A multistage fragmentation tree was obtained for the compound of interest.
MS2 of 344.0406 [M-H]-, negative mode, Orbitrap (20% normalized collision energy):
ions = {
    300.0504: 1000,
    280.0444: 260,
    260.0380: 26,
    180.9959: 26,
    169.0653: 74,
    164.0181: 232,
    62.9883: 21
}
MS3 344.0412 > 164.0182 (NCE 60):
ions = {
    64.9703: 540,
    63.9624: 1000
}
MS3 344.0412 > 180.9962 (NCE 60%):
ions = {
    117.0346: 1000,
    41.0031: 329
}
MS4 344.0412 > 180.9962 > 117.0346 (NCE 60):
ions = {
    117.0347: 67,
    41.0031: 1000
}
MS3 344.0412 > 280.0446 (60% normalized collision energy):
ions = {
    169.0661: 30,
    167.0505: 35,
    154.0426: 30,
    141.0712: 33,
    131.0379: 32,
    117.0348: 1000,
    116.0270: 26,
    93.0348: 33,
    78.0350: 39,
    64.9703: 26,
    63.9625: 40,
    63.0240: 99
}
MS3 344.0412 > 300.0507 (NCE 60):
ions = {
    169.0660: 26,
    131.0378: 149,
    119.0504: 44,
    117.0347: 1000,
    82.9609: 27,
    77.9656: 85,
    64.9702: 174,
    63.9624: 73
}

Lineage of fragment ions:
C14H12F2NO5S- -(C9H5FO3)-> C5H7FNO2S-
C14H12F2NO5S- -(C6H7F2NO2)-> C8H5O3S- -(O2S)-> C8H5O-
C14H12F2NO5S- -(CHFO2)-> C13H11FNO3S-
C14H12F2NO5S- -(CO2)-> C13H12F2NO3S-
Question: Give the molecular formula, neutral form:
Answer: C14H13F2NO5S
Question: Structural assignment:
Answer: O=C(O)C1CN(S(=O)(=O)c2cc3ccccc3o2)CCC1(F)F
